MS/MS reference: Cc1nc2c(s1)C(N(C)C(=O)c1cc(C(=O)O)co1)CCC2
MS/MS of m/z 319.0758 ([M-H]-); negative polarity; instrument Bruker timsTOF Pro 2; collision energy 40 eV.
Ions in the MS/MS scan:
70.997:29 96.046:13[C5H6NO-] 112.022:100[C5H6NS-] 124.040:17[C6H6NO2-] 181.081:51[C9H13N2S-] 190.069:14 200.053:10 275.088:14[C14H15N2O2S-]
CCS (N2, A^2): 187.9
